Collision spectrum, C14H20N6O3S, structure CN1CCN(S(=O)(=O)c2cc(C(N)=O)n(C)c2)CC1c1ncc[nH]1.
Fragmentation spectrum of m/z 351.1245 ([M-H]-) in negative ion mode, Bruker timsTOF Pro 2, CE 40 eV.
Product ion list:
Large (over 30%): m/z 308.120 [C13H18N5O2S-]	144.012 [C5H6NO2S-]	122.072 [C6H8N3-]
Medium (5 to 30%): m/z 80.051 [C5H6N-]	159.022	107.050	160.085	136.085
Small (up to 5%): m/z 205.069
